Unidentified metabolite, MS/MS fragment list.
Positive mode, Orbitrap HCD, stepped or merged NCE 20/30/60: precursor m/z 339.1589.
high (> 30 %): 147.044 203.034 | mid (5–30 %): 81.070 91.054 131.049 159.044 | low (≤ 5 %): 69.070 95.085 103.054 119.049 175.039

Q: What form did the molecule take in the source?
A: [M+H]+
Q: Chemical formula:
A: C21H22O4
Q: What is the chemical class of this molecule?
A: Prenol lipids / Terpene lactones
Q: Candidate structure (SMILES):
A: CC(C)=CCCC(C)=CCOc1c2ccoc2cc2oc(=O)ccc12
Q: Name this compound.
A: Bergamottin
Q: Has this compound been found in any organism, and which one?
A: Tetradium daniellii, Glehnia littoralis, Citrus hystrix and 6 more
